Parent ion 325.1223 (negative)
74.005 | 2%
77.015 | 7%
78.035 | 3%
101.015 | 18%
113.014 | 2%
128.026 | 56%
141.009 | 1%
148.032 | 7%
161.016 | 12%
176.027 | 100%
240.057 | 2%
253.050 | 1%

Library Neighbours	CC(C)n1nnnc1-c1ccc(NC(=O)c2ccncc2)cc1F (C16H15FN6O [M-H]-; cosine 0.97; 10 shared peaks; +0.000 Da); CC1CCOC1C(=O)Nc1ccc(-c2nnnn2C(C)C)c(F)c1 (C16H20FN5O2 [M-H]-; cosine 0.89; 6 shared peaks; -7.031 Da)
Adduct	[M-H]-
Neutral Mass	326.1291
Candidate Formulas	C16H15FN6O (+1.3 ppm), C10H20ClFN6O3 (+8.1 ppm), C13H25ClFN2O2P (-9.3 ppm); 55 CHNOPSFCl formulas within 10 ppm
Formula	C16H15FN6O
Precursor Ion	C16H14FN6O-
Fragments	148.032 C7H3FN3-; 101.015 C6HN2-
Groups	amide; benzene ring; pyridine; aryl fluoride
Smiles	CC(C)n1nnnc1-c1ccc(NC(=O)c2cccnc2)cc1F
Instrument	Bruker timsTOF Pro 2
Collision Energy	60 eV
Ccs	179.9
